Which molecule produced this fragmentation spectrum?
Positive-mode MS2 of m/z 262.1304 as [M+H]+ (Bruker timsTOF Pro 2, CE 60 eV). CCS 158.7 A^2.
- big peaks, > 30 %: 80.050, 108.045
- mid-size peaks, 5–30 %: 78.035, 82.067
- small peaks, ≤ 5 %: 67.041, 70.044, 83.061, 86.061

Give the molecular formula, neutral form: C12H15N5O2
Predicted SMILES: Cc1cc[nH]c1C(=O)NC1COCC1n1ccnn1
